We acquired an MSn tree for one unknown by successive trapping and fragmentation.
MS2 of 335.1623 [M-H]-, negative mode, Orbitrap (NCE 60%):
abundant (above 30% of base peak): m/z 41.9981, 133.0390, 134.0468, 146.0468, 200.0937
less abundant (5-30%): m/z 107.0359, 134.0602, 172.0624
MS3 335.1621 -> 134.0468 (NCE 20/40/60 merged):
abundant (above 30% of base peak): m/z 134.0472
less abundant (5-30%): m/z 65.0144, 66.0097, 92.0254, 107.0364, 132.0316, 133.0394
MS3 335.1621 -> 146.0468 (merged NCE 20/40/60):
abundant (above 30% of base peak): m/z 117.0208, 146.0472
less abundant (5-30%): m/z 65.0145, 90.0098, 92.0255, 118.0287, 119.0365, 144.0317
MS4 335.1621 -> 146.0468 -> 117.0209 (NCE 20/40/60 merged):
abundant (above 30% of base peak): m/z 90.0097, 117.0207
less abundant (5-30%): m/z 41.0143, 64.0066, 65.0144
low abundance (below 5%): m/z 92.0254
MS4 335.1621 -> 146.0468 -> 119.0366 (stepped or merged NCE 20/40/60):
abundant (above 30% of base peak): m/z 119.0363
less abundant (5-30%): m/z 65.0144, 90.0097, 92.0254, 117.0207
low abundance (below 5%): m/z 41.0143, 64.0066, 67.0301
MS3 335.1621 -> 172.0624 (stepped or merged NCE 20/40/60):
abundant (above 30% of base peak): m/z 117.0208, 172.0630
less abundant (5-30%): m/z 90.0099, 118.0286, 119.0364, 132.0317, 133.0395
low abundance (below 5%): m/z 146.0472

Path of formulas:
C18H19N6O- -(C13H15NO)-> C5H4N5-
C18H19N6O- -(C12H15NO)-> C6H4N5- -(CH3N)-> C5HN4-
C18H19N6O- -(C12H15NO)-> C6H4N5- -(CHN)-> C5H3N4-
C18H19N6O- -(C10H13NO)-> C8H6N5-
1. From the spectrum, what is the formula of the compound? C18H20N6O
2. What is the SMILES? Cc1ccccc1C(=O)NC1CCN(c2ncnc3nc[nH]c23)CC1
